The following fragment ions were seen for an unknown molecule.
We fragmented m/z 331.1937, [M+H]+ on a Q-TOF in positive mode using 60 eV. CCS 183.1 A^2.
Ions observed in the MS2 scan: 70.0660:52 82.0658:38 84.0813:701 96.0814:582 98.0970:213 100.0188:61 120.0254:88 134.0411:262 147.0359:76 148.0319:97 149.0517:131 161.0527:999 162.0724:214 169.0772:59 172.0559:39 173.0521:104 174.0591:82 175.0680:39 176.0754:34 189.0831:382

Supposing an [M+H]+ ion, M works out to 331.1937 - 1.0073 = 330.1864 Da.
At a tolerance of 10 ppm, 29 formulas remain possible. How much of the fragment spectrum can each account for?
C15H24F2N4O2 -0.9 ppm, 61%
C18H23FN4O +2.5 ppm, 100%
C10H22N10O3 -3.7 ppm, 67%
C11H20F2N10 +7.2 ppm, 56%
C13H26N6O2S +8.0 ppm, 95%
C18H23FN4O (+2.5 ppm, RDBE 9) gives the best fit to the product ions.
Annotated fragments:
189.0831 C11H10FN2+, loss of C7H14N2O
173.0521 C10H6FN2+, loss of C8H18N2O
162.0724 C10H9FN+, loss of C8H15N3O
161.0527 C9H6FN2+, loss of C9H18N2O
149.0517 C8H6FN2+, loss of C10H18N2O
134.0411 C8H5FN+, loss of C10H19N3O
98.0970 C6H12N+, loss of C12H12FN3O
96.0814 C6H10N+, loss of C12H14FN3O
84.0813 C5H10N+, loss of C13H14FN3O; tetrahydropyridinium (piperidine type)
Spectrum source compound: N#Cc1cc(F)ccc1NC1CCN(CC(=O)N2CCCC2)CC1, C18H23FN4O.
